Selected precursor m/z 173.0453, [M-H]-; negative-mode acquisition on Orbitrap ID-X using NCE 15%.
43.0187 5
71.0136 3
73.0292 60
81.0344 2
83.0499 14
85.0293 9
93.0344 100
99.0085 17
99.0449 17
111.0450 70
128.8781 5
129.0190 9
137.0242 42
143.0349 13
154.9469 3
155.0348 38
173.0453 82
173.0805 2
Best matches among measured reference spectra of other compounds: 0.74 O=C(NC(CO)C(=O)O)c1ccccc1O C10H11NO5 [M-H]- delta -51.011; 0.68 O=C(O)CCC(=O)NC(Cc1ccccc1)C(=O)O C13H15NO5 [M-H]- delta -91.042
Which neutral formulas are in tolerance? C7H10O5 (-1.4 ppm)
State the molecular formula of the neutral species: C7H10O5
Number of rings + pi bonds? 3
Natural-product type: Shikimates and Phenylpropanoids > Phenolic acids (C6-C1) > Shikimic acids and derivatives
Substructures: carboxylic acid; alcohol
Compound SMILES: O=C(O)C1=CC(O)C(O)C(O)C1
Structure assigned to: shikimic acid
Which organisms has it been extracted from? Prunus avium, Solanum lycopersicum, Saccharomyces cerevisiae, Pteridium aquilinum and 37 more
